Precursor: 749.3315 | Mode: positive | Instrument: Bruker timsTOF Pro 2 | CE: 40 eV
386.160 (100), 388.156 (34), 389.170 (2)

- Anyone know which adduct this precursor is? [2M+Na]+
- So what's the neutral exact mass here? 363.1714
- Identify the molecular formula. C19H26ClN3O2
- Can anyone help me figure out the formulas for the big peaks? 386.160 C19H26ClN3NaO2+
